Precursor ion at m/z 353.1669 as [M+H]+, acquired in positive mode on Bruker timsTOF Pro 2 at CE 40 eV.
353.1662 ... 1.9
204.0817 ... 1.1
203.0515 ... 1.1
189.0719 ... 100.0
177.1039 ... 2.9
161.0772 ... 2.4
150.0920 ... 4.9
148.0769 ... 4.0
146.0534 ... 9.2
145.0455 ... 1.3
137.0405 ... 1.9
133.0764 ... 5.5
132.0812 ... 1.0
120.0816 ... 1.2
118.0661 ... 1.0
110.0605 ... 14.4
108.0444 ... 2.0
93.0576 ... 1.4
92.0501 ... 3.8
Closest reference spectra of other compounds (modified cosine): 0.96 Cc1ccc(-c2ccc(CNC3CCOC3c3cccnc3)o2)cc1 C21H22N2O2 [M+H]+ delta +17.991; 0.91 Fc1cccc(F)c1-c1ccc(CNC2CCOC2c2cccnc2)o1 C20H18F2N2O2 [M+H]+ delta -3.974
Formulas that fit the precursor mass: C19H26FO3P (-2.1 ppm), C21H21FN2O2 (+2.6 ppm), C8H23F3N8O2S (-5.8 ppm), C14H26FN2O5P (+9.3 ppm); 56 CHNOPSFCl formulas within 10 ppm
Best-fit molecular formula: C21H21FN2O2
Name: (2R,3S)-N-{[5-(4-fluoro-2-methylphenyl)furan-2-yl]methyl}-2-(pyridin-3-yl)oxolan-3-amine
In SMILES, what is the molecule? c1(-c2ccc(CNC3CCOC3c3cccnc3)o2)ccc(F)cc1C
